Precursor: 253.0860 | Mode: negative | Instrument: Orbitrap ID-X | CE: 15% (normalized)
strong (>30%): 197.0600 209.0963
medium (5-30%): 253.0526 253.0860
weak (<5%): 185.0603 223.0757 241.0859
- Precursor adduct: [M-H]-
- Which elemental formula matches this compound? C16H14O3
- Which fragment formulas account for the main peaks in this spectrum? 209.0963 C15H13O-
- Compound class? Benzophenones
- Structure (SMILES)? CC(C(=O)O)c1cccc(C(=O)c2ccccc2)c1
- Compound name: Dexketoprofen
